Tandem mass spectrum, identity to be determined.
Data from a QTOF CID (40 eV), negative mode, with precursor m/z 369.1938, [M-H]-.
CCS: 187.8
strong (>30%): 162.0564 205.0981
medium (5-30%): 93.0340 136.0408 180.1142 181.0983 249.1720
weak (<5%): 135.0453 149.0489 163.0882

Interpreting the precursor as [M-H]- gives M = 369.1938 + 1.0073, i.e. 370.2011 Da.
10 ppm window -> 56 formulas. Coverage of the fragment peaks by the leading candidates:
C13H26N10OS -0.3 ppm, 100%
C17H27FN4O4 -1.5 ppm, 100%
C20H26N4O3 +1.6 ppm, 100%
C18H31N2O4P -2.9 ppm, 100%
Parsimony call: C20H26N4O3 (+1.6 ppm, RDBE 10) beats C13H26N10OS, which covers the fragments equally but needs more heteroatom kinds.
Here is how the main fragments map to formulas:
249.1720 C13H21N4O-, loss of C7H4O2
205.0981 C11H13N2O2-, loss of C9H12N2O
180.1142 C9H14N3O-, loss of C11H11NO2
162.0564 C9H8NO2-, loss of C11H17N3O
136.0408 C7H6NO2-, loss of C13H19N3O
135.0453 C8H7O2-, loss of C12H18N4O
93.0340 C6H5O-, loss of C14H20N4O2
Fragment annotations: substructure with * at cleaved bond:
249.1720 *N1CCN(C(=O)CCc2c(C)nn(C)c2C)CC1
205.0981 *N1CCN(C(=O)c2ccccc2O)CC1
180.1142 *N(*)C(=O)CCc1c(C)nn(C)c1C
136.0408 *N(*)C(=O)c1ccccc1O
In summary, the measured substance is c1cccc(C(=O)N2CCN(C(=O)CCc3c(C)nn(C)c3C)CC2)c1O, of composition C20H26N4O3.
